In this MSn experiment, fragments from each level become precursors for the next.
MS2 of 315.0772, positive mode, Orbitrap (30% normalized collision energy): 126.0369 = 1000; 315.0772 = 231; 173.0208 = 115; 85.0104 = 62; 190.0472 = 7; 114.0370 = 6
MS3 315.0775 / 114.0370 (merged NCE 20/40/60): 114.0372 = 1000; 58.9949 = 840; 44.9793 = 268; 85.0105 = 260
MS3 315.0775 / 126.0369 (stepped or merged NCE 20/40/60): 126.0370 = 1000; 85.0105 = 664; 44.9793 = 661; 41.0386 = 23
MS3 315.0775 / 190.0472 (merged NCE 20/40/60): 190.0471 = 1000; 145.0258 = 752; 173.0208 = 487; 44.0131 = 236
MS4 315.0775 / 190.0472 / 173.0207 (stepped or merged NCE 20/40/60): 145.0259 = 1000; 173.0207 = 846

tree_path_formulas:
C14H14F3N2OS+, minus C9H6F3NO gives C5H8NS+
C14H14F3N2OS+, minus C8H6F3NO gives C6H8NS+
C14H14F3N2OS+, minus C6H7NS gives C8H7F3NO+, minus H3N gives C8H4F3O+
adduct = [M+H]+
formula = C14H13F3N2OS
smiles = Cc1nc(CCNC(=O)c2ccc(C(F)(F)F)cc2)cs1
